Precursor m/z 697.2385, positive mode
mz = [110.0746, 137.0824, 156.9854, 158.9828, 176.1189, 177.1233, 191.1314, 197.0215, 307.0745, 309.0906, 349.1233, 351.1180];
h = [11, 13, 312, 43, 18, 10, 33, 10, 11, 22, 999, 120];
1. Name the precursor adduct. [2M+H]+
2. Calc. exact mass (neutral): 348.1153
3. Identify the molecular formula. C17H18ClFN4O
4. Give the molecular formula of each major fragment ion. 156.9854 C7H3ClFO+
5. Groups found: amide, benzene ring, piperidine, aryl fluoride, aryl chloride
6. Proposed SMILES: O=C(c1ccc(Cl)cc1F)N1CCC(c2nncn2C2CC2)CC1
7. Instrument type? Bruker timsTOF Pro 2
8. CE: 60 eV
9. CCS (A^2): 257.6
